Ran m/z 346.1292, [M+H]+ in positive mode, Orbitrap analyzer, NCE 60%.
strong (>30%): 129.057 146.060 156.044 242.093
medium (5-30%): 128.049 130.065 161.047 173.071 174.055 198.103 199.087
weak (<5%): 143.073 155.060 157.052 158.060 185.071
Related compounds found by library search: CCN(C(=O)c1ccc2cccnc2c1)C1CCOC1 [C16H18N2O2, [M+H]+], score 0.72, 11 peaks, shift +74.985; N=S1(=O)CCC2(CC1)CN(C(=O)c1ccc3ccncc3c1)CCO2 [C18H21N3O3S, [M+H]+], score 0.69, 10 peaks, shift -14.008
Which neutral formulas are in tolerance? C9H21FN5O6P (+1.7 ppm), C19H15N5O2 (-1.9 ppm), C16H21F2NO3S (+2.6 ppm), C12H20N5O5P (+5.0 ppm); 32 CHNOPSFCl formulas within 5 ppm
What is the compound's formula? C19H15N5O2
Any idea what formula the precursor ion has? C19H16N5O2+
Label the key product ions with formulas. 199.087 C12H11N2O+, 173.071 C10H9N2O+, 156.044 C10H6NO+, 129.057 C9H7N+, 128.049 C9H6N+
Candidate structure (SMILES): O=C(NCCn1nnc2ccccc2c1=O)c1ccc2ncccc2c1
